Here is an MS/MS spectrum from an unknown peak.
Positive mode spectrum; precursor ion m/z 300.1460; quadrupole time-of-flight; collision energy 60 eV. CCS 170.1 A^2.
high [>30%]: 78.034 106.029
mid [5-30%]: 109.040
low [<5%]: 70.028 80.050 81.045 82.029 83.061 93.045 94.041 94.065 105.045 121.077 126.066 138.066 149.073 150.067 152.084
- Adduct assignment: [M+H]+
- What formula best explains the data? C15H17N5O2
- Which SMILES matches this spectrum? COc1ccnc(N2CCN(C(=O)c3ccncc3)CC2)n1
- What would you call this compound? 4-methoxy-2-[4-(pyridine-4-carbonyl)piperazin-1-yl]pyrimidine
